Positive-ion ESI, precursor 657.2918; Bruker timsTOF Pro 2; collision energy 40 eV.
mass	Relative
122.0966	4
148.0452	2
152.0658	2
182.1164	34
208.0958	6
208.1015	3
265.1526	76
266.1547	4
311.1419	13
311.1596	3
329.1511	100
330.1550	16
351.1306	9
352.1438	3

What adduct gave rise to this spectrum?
[2M+H]+
Anyone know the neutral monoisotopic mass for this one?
328.1432
Which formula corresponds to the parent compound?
C13H23F3N2O2S
Major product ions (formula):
265.1526 C12H20F3N2O+, 122.0966 C8H12N+
Structure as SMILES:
CC(CS(C)=O)NC(=O)N1CCC(C(F)(F)F)C(C)(C)C1
Record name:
N-(1-methanesulfinylpropan-2-yl)-3,3-dimethyl-4-(trifluoromethyl)piperidine-1-carboxamide
